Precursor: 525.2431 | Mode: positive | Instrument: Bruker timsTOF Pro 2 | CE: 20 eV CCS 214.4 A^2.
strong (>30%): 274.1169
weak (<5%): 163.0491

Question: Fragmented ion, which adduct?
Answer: [2M+Na]+
Question: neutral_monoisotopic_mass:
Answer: 251.1270
Question: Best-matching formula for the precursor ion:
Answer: C24H34N6NaO6+
Question: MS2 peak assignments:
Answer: 274.1169 C12H17N3NaO3+
Question: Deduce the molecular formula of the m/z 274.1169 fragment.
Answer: C12H17N3NaO3+
Question: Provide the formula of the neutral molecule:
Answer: C12H17N3O3
Question: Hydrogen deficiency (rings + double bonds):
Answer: 6
Question: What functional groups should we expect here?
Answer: carboxylic acid, amide, pyrrolidine, pyrazole
Question: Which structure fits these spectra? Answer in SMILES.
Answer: Cc1ccnn1CC(=O)N1CCCC1(C)C(=O)O
Question: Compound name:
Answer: 2-methyl-1-[2-(5-methyl-1H-pyrazol-1-yl)acetyl]pyrrolidine-2-carboxylic acid
